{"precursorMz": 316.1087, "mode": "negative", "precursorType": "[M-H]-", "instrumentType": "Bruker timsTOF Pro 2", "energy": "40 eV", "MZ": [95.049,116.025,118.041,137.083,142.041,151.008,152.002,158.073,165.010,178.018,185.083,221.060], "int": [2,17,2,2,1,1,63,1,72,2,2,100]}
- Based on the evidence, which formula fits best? C14H16ClN7
- Structure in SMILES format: Cc1nc(CN2CCN(c3ncc(C#N)cc3Cl)CC2)n[nH]1
